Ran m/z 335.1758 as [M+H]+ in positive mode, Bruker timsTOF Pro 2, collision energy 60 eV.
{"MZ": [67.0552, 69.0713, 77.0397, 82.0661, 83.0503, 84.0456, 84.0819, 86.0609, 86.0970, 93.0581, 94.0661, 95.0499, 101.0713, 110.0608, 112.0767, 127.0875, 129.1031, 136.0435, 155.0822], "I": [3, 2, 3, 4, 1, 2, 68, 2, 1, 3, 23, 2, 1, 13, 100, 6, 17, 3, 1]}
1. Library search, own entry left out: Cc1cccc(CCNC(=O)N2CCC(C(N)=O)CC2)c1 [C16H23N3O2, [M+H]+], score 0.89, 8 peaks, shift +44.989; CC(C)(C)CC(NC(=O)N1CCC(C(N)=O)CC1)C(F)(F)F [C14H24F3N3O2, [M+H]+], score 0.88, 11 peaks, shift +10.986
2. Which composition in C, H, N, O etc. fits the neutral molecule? C13H26N4O4S
3. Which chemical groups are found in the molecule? amide, sulfonamide, urea, piperidine
4. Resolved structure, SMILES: CCN(CCCNC(=O)N1CCC(C(N)=O)CC1)S(C)(=O)=O
